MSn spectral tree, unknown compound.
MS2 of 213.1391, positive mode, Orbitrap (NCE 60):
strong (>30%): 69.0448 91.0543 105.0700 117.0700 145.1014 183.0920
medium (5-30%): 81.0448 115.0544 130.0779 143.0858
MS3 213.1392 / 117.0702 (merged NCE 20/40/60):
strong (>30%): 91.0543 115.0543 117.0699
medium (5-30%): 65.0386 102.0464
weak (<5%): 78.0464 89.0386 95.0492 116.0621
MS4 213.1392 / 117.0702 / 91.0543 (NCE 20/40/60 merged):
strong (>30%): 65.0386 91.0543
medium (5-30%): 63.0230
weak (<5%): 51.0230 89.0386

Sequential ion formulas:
C14H17N2+, minus C5H8N2 gives C9H9+, minus C2H2 gives C7H7+
How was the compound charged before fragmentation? [M+H]+. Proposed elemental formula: C14H16N2. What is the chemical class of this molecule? Benzenoids > Indanes. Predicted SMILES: CCC1(c2cnc[nH]2)Cc2ccccc2C1. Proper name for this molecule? Atipamezole.
